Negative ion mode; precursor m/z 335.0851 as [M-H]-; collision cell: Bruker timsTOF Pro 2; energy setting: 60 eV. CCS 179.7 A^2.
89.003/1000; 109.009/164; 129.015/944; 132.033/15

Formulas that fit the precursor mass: C16H14F2N2O4 (+0.6 ppm), C11H20N4O4S2 (-0.7 ppm), C10H16N4O9 (+1.9 ppm), C11H17FN4O5S (+6.0 ppm); 95 CHNOPSFCl formulas within 10 ppm. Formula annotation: C16H14F2N2O4. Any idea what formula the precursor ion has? C16H13F2N2O4-. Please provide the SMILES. c1(O)cc(F)cc(F)c1C(=O)Nc1ccc(N(C)C(=O)OC)cc1. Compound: methyl N-[4-(2,4-difluoro-6-hydroxybenzamido)phenyl]-N-methylcarbamate.
